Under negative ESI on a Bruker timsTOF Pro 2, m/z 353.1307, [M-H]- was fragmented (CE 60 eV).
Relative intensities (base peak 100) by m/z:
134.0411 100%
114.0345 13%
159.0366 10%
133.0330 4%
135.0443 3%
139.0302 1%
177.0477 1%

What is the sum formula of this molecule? C20H19FN2O3. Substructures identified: ester; amide; methoxy; benzene ring; indole; aryl fluoride. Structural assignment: COC(=O)CC(NC(=O)c1cc2cc(F)ccc2[nH]1)c1ccc(C)cc1.
